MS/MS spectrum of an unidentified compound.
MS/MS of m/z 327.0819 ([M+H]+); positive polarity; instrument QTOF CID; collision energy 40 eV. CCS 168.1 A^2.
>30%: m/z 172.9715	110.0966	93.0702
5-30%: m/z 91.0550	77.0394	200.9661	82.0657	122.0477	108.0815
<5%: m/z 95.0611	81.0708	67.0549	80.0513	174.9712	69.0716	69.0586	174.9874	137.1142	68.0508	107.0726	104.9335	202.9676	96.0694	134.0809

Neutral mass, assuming [M+H]+: 327.0819 - 1.0073 = 326.0746 Da.
Allowing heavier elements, C13H19BrN4O fits at +1.2 ppm (RDBE 6).
Product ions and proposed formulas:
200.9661 C6H6BrN2O+, loss of C7H14N2
172.9715 C5H6BrN2+, loss of C8H14N2O
122.0477 C6H6N2O+, loss of C7H14BrN2
110.0966 C7H12N+, loss of C6H8BrN3O
108.0815 C7H10N+, loss of C6H10BrN3O
93.0702 C7H9+, loss of C6H11BrN4O
91.0550 C7H7+, loss of C6H13BrN4O
82.0657 C5H8N+, loss of C8H12BrN3O
77.0394 C6H5+, loss of C7H15BrN4O
Suggested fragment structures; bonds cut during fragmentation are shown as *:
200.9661 *C(=O)Cc1c(Br)cnn1C
172.9715 *Cc1c(Br)cnn1C
122.0477 *C(=O)Cc1c(*)cnn1C
110.0966 *C1CC(N)C12CCC2
Compound: N-{3-aminospiro[3.3]heptan-1-yl}-2-(4-bromo-1-methyl-1H-pyrazol-5-yl)acetamide. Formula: C13H19BrN4O. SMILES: N(C(=O)Cc1c(Br)cnn1C)C1CC(N)C12CCC2.
Stereo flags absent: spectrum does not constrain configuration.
